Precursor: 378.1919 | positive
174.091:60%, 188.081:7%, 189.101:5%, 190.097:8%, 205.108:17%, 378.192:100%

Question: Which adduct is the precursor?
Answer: [M+H]+
Question: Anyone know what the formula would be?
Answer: C21H23N5O2
Question: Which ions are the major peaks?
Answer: 205.108 C10H13N4O+, 190.097 C10H12N3O+, 188.081 C10H10N3O+, 174.091 C11H12NO+
Question: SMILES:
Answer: Cc1nc2c(cc1C(=O)NC(C)c1ccc3c(c1)CCC(=O)N3)c(C)nn2C
Question: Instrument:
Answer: Orbitrap ID-X
Question: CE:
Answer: NCE 20%
